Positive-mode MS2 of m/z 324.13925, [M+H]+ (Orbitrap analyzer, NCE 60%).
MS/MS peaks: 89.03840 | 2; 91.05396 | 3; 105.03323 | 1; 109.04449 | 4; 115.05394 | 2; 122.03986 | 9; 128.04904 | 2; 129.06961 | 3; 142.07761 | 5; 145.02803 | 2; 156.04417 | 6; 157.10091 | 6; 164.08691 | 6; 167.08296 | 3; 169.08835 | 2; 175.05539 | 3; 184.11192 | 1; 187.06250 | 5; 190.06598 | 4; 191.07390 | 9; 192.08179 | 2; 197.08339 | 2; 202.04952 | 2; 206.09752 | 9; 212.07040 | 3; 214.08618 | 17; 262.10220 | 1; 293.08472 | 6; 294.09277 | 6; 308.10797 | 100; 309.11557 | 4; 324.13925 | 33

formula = C20H18FNO2
smiles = CC(C)c1cc(O)c(-c2ccccc2)c(=O)n1-c1ccc(F)cc1
